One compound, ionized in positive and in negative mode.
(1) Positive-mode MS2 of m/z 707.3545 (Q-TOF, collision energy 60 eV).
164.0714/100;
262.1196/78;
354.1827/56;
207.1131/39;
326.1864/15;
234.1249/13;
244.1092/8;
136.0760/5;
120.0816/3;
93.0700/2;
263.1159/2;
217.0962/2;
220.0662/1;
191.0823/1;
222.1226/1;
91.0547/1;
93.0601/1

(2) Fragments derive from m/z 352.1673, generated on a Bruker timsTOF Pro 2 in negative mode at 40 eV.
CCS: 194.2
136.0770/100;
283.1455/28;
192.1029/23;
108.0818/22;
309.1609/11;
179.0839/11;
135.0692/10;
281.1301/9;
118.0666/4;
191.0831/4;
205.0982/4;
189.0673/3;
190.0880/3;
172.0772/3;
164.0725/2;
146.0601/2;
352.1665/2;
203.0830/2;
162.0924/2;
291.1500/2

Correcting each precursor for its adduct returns 353.1736 from 707.3545 as [2M+H]+, 353.1746 from 352.1673 as [M-H]-.
1. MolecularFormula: C20H23N3O3
2. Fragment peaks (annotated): from the [2M+H]+ precursor, 354.1827 C20H24N3O3+, 326.1864 C19H24N3O2+, 262.1196 C13H16N3O3+, 207.1131 C11H15N2O2+, 164.0714 C9H10NO2+
3. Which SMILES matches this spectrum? Cc1ccccc1C1C(=O)NCCN1C(=O)c1cc(O)nc(C(C)C)c1
4. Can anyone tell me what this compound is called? 4-[2-hydroxy-6-(propan-2-yl)pyridine-4-carbonyl]-3-(2-methylphenyl)piperazin-2-one
